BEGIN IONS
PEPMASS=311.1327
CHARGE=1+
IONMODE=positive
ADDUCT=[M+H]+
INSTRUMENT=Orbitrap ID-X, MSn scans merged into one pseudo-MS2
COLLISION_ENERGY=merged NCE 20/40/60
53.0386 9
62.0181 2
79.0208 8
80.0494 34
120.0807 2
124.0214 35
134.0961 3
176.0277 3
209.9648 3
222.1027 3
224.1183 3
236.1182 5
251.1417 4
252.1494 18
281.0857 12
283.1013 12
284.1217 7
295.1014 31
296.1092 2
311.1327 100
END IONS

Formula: C17H18N4S
Smiles: CCc1nc(Nc2nc3ccccc3s2)nc2c1CCCC2
